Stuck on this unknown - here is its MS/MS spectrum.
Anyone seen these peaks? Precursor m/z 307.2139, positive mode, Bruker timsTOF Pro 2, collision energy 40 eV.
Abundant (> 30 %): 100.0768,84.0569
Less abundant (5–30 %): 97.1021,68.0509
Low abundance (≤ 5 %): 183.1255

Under [M+H]+, neutral M equals 307.2139 - 1.0073 = 306.2066 Da.
Exam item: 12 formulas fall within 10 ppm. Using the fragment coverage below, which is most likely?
C13H27FN4O3 -0.3 ppm, 100%
C14H31N2O3P -2.0 ppm, 100%
C16H26N4O2 +3.4 ppm, 100%
C13H30N4O2S -7.6 ppm, 100%
Candidate C16H26N4O2 preferred (+3.4 ppm, RDBE 6); candidates such as C13H27FN4O3 achieve the same coverage only with more heteroatom kinds.
Reading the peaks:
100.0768 C5H10NO+, loss of C11H17N3O
97.1021 C7H13+, loss of C9H14N4O2
84.0569 C3H6N3+, loss of C13H21NO2
68.0509 C4H6N+, loss of C12H21N3O2
Fragment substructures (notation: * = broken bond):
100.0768 *C1CC(OC)CN1*
97.1021 *C1CCCCCC1
84.0569 *c1nncn1C
Compound: COC1CC(c2nncn2C)N(C(=O)C2CCCCCC2)C1; Formula: C16H26N4O2
